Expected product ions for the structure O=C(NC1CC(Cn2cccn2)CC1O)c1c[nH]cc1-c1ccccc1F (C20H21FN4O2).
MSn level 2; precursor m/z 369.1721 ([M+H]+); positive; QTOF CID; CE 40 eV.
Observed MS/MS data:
69.0457:6 <C3H5N2+>
77.0395:4
79.0552:11
96.0815:3 <C6H10N+>
114.0920:7 <C6H12NO+>
133.0457:3
147.0925:2
160.0565:6 <C10H7FN+>
162.0721:7 <C10H9FN+>
188.0515:100 <C11H7FNO+>
CCS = 182.9
